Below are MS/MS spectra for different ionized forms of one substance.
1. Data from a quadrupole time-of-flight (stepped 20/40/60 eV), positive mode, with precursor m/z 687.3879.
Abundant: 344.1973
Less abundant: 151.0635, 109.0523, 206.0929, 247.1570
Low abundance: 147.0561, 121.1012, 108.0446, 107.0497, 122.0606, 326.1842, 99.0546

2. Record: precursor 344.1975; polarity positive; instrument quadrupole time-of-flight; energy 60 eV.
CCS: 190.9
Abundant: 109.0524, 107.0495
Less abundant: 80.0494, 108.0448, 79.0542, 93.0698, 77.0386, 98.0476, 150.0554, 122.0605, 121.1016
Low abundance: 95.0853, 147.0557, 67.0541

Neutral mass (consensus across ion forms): 343.1903 from 687.3879 as [2M+H]+; 343.1902 from 344.1975 as [M+H]+
Q: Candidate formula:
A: C19H25N3O3
Q: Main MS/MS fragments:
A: from the [M+H]+ precursor, 109.0524 C6H7NO+; 108.0448 C6H6NO+; 107.0495 C7H7O+; 80.0494 C5H6N+; 79.0542 C6H7+
Q: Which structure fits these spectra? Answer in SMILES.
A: Cc1nnc(COc2ccc(NC(=O)CCC3CCCCC3)cc2)o1
Q: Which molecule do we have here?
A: 3-cyclohexyl-N-{4-[(5-methyl-1,3,4-oxadiazol-2-yl)methoxy]phenyl}propanamide
